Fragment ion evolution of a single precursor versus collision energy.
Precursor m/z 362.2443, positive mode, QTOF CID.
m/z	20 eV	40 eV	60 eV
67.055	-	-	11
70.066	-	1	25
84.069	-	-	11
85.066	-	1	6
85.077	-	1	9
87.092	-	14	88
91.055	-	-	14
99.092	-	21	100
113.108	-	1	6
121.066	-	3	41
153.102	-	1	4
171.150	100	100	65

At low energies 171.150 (C9H19N2O+) dominates the spectrum; 99.092 (C5H11N2+) does so at high energies.
Ion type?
[M+H]+
Determine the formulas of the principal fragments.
171.150 C9H19N2O+, 121.066 C8H9O+, 99.092 C5H11N2+, 91.055 C7H7+, 87.092 C4H11N2+, 84.069 C4H8N2+, 70.066 C4H8N+, 67.055 C5H7+
Give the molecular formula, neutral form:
C20H31N3O3
Molecule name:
N-[1-(3-methoxyphenyl)propan-2-yl]-4-(oxan-4-yl)piperazine-1-carboxamide
Annotated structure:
COc1cccc(CC(C)NC(=O)N2CCN(C3CCOCC3)CC2)c1
